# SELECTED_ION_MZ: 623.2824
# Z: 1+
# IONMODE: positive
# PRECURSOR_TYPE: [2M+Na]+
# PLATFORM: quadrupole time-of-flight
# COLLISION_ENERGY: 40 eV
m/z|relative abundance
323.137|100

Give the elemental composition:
C17H20N2O3
